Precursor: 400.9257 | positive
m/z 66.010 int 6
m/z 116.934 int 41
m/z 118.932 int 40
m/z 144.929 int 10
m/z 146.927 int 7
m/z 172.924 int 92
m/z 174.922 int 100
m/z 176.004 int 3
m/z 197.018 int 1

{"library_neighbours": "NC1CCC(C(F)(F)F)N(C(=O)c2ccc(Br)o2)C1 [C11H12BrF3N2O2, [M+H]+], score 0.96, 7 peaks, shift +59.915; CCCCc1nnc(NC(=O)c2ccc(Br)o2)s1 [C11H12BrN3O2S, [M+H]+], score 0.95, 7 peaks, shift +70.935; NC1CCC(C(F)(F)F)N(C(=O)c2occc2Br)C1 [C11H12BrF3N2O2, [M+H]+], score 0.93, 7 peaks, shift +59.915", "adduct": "[M+H]+", "neutral_mass": "399.9187", "formula": "C13H9BrN2O4S2", "smiles": "CS(=O)(=O)c1ccc2nc(NC(=O)c3ccc(Br)o3)sc2c1", "instrument": "Bruker timsTOF Pro 2", "collision_energy": "60 eV", "ccs": "185.8"}
